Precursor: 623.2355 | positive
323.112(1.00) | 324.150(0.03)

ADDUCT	[2M+Na]+
NEUTRAL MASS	300.1222
FORMULA	C15H16N4O3
PRECURSOR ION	C30H32N8NaO6+
FRAGMENTS	323.112 C15H16N4NaO3+
INSTRUMENT	Bruker timsTOF Pro 2
COLLISION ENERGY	40 eV
CCS	259.6
